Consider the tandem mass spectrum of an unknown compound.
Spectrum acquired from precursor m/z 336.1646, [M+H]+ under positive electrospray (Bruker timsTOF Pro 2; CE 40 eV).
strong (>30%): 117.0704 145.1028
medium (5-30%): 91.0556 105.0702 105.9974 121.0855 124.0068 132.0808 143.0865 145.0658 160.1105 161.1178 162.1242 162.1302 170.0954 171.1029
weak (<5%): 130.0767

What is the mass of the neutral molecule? 335.1555
Proposed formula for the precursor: C18H26NO3S+
MS2 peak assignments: 145.1028 C11H13+, 117.0704 C9H9+, 91.0556 C7H7+
Fragment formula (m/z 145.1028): C11H13+
Precursor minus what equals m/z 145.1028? C7H13NO3S
Based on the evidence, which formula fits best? C18H25NO3S
Top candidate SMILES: Cc1ccccc1C1(CNC(=O)CS(=O)(=O)C2CCCC2)CC1
